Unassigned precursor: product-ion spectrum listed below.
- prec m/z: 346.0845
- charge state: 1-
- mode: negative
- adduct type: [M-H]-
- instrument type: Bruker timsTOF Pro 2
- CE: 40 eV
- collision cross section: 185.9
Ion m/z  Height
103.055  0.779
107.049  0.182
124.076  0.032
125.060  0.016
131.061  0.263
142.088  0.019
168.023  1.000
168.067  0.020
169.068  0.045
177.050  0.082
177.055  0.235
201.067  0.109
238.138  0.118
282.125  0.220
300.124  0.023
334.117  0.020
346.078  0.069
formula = C18H18ClNO4
smiles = COc1cccc(C(CC(=O)O)NC(=O)c2cccc(C)c2Cl)c1
